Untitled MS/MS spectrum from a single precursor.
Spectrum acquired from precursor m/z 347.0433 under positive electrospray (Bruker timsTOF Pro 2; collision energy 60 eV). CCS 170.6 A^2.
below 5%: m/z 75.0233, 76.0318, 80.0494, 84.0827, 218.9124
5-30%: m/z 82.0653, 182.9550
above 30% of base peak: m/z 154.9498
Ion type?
[M+H]+
So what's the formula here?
C13H19BrN2O2S
Propose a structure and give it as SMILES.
CNCC1CCCN(S(=O)(=O)c2cccc(Br)c2)C1
